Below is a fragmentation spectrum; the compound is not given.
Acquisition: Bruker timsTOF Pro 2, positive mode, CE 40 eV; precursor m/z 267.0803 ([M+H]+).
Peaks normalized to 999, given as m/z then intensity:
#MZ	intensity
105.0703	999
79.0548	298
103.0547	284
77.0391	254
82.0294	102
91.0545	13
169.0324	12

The [M+H]+ assignment implies a neutral mass of 267.0803 - 1.0073 = 266.0730 Da.
Taking C12H14N2O3S from the 31 candidates at 10 ppm (+1.9 ppm error, RDBE 7).
Assigned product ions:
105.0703 C8H9+, loss of C4H6N2O3S
103.0547 C8H7+, loss of C4H8N2O3S
82.0294 C4H4NO+, loss of C8H11NO2S
79.0548 C6H7+, loss of C6H8N2O3S
77.0391 C6H5+, loss of C6H10N2O3S; phenyl
Suggested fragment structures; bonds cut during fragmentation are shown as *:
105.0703 *c1ccccc1CC
103.0547 *c1ccccc1CC
82.0294 *Cc1cocn1
79.0548 *c1ccccc1*
In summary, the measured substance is S(=O)(=O)(NCc1cocn1)c1ccccc1CC, of composition C12H14N2O3S.
